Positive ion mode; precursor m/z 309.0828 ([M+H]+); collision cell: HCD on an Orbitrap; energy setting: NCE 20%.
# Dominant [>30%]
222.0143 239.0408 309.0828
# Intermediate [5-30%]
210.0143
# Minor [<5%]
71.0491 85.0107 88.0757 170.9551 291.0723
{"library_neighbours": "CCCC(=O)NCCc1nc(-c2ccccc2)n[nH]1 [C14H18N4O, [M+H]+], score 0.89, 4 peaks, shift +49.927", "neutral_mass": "308.0750", "candidate_formulas": "C12H12N4O6 (-0.5 ppm), C8H8F4N8O (-0.6 ppm), C7H19Cl2FN6S (+0.7 ppm), C11H18FN2O3PS (-1.5 ppm), C15H17ClN2OS (+1.7 ppm); 34 CHNOPSFCl formulas within 5 ppm", "formula": "C15H17ClN2OS", "fragments": "291.0723 C15H16ClN2S+, 239.0408 C11H12ClN2S+, 222.0143 C11H9ClNS+, 210.0143 C10H9ClNS+", "neutral_losses": "H2O (water) to 291.0723", "class": "Organoheterocyclic compounds > Azoles > Thiazoles", "name": "Azoramide", "smiles": "CCCC(=O)NCCc1csc(-c2ccc(Cl)cc2)n1"}
